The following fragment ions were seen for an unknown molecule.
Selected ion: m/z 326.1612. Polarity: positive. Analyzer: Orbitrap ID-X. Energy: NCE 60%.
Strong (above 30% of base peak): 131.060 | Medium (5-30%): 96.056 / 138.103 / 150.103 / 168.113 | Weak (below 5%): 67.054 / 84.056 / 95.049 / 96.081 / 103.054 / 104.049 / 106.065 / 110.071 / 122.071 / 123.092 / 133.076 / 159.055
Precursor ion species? [M+H]+
Composition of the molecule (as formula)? C17H19N5O2
Top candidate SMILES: c1c(CC(=O)Nc2cc(C3CCOCC3)[nH]n2)ccc2cn[nH]c12
